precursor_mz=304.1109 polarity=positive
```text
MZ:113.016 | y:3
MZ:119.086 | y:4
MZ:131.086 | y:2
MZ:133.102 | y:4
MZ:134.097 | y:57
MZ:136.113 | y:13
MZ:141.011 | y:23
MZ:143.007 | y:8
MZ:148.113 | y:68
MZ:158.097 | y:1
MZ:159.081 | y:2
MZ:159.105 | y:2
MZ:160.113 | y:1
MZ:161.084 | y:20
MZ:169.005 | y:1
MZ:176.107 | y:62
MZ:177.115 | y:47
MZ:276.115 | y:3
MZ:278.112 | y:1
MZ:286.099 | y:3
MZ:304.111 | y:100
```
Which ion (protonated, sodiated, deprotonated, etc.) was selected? [M+H]+. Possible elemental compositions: C10H18ClN7S (+1.1 ppm), C17H18ClNO2 (+3.4 ppm), C20H14FNO (-7.7 ppm), C10H15ClFN7O (+8.4 ppm), C10H23ClFN3S2 (+10.0 ppm); 45 CHNOPSFCl formulas within 10 ppm. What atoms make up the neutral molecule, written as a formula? C17H18ClNO2. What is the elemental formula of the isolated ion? C17H19ClNO2+. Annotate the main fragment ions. 177.115 C11H15NO+, 176.107 C11H14NO+, 148.113 C10H14N+, 141.011 C7H6ClO+, 134.097 C9H12N+. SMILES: Cc1cc(C)c(NC(=O)COc2ccccc2Cl)c(C)c1. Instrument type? Bruker timsTOF Pro 2. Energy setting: 20 eV. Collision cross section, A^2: 169.5.
